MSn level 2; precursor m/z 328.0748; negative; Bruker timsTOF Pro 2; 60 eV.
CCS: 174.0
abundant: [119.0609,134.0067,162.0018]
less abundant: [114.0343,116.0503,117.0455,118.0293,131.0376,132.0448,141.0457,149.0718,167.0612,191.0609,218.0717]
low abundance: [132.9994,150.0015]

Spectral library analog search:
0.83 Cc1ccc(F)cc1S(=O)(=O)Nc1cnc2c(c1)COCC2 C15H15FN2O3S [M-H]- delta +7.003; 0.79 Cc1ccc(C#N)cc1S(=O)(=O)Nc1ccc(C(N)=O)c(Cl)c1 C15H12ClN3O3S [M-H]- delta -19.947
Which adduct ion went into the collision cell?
[M-H]-
What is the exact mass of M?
329.0834
Possible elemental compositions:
C16H15N3O3S (-4.1 ppm), C12H18ClF2NO5 (-6.3 ppm), C11H10F3N7O2 (-8.3 ppm), C14H12ClN7O (+8.8 ppm); 74 CHNOPSFCl formulas within 10 ppm
Q: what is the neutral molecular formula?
C16H15N3O3S
What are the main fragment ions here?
162.0018 C8H4NOS-; 149.0718 C8H9N2O-; 134.0067 C7H4NS-; 131.0376 C8H5NO-; 119.0609 C7H7N2-; 118.0293 C7H4NO-; 117.0455 C7H5N2-; 116.0503 C8H6N-
RDB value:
11
Any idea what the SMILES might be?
Cc1ccc(C#N)cc1S(=O)(=O)Nc1cnc2c(c1)COCC2
Which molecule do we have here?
5-cyano-2-methyl-N-{5H,7H,8H-pyrano[4,3-b]pyridin-3-yl}benzene-1-sulfonamide
